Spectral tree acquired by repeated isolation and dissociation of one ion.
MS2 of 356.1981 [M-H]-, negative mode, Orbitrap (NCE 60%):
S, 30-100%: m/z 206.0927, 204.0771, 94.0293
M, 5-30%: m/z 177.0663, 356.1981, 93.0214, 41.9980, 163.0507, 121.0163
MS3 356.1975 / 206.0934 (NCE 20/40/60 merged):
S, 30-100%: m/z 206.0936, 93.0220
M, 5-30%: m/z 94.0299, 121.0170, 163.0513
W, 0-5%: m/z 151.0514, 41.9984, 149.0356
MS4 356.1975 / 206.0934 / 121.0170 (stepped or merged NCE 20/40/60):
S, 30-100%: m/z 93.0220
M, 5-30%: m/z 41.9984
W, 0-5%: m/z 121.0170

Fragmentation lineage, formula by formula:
C20H26N3O3-, minus C10H14O gives C10H12N3O2-, minus C4H9N2 gives C6H3NO2-
What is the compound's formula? C20H27N3O3
Top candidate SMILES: O=C(c1ccc(=O)[nH]c1)N1CCN(C(=O)C2CC2C2CCCCC2)CC1
